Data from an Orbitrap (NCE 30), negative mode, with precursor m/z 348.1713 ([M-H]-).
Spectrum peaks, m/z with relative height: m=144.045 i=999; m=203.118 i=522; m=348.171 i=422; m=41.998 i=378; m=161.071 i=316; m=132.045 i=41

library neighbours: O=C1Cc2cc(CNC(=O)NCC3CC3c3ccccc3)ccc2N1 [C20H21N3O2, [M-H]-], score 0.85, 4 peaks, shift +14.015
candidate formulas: C16H24ClN7 (+1.2 ppm), C21H23N3O2 (-1.3 ppm), C14H23N9S (-3.3 ppm), C15H29Cl2N5 (-4.1 ppm); 20 CHNOPSFCl formulas within 5 ppm
formula: C21H23N3O2
diagnostic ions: 41.998 = cyanate
smiles: O=C1Cc2cc(CNC(=O)NC3CCCCc4ccccc43)ccc2N1
